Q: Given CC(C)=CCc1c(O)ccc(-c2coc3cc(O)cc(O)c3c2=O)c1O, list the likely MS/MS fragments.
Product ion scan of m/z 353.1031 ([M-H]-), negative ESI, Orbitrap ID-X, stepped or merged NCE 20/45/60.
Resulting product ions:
**S > 30 %** 353.1030 [C20H17O6-]
**M 5–30 %** 83.0135	201.0914	216.0423	243.1023	284.0324 [C15H8O6-]	285.1132
**W ≤ 5 %** 65.0028	151.0031 [C7H3O4-]	211.0393	214.0265	267.1022
